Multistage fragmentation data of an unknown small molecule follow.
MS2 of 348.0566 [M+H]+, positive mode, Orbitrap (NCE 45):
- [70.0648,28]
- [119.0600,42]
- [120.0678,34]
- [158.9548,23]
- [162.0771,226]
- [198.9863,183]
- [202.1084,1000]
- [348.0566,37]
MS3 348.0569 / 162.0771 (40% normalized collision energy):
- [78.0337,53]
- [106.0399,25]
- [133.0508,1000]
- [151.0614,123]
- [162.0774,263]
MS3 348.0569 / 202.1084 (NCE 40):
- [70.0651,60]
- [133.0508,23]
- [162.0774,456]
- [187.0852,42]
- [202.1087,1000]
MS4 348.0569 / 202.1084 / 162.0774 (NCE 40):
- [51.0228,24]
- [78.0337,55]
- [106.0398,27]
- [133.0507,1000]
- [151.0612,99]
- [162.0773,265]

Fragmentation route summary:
C13H15BrN7+, minus C6H7BrN2 gives C7H8N5+
C13H15BrN7+, minus C3H3BrN2 gives C10H12N5+, minus C3H4 gives C7H8N5+
FORMULA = C13H14BrN7
SMILES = Cn1ncc2c(N3CC(Cn4cc(Br)cn4)C3)ncnc21
